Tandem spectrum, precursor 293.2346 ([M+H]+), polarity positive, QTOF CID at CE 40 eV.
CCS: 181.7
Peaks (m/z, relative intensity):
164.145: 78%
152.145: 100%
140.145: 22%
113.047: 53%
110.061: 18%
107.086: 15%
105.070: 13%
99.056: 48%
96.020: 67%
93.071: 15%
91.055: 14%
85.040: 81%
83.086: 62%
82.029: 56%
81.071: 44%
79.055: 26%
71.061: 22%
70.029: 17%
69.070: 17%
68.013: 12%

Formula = C16H28N4O
Smiles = CC1(CNC(=O)c2cn(C(C)(C)C)nn2)CCCCCC1
